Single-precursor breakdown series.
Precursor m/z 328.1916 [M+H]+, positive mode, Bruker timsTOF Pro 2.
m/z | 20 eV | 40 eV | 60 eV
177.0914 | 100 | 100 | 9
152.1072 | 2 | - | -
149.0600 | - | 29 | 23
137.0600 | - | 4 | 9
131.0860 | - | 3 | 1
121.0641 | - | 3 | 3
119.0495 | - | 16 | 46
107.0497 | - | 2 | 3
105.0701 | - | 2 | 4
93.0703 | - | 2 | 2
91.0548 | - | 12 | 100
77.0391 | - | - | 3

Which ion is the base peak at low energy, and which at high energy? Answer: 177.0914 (C11H13O2+) and 91.0548 (C7H7+), respectively.
Give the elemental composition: C20H25NO3
Name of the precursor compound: [1-(3,4-dihydro-2H-1,5-benzodioxepin-7-yl)ethyl]({[2-(methoxymethyl)phenyl]methyl})amine
Proposed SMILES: COCc1ccccc1CNC(C)c1ccc2c(c1)OCCCO2
